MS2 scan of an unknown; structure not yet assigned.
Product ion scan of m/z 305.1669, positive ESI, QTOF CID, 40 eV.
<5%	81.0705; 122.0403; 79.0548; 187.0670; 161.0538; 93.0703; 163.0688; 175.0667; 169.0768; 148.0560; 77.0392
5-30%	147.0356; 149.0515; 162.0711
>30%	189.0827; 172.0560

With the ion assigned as [M+H]+, the free molecule has mass 305.1669 - 1.0073 = 304.1596.
Candidate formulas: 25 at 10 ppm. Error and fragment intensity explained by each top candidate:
C17H21FN2O2 +3.0 ppm, 94%
C7H19F3N8O2 +4.3 ppm, 74%
C10H18F2N8O +8.1 ppm, 74%
C12H24N4O3S +8.9 ppm, 75%
With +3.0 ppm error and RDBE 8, C17H21FN2O2 fits the fragments better than the alternatives.
Taking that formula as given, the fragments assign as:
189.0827 C11H10FN2+, loss of C6H12O2
172.0560 C11H7FN+, loss of C6H15NO2
162.0711 C10H9FN+, loss of C7H13NO2
149.0515 C8H6FN2+, loss of C9H16O2
147.0356 C8H4FN2+, loss of C9H18O2
122.0403 C7H5FN+, loss of C10H17NO2
81.0705 C6H9+, loss of C11H13FN2O2
Our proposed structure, CC1(O)CCOCC1C1CCCN1c1cccc(F)c1C#N, matches the formula C17H21FN2O2.
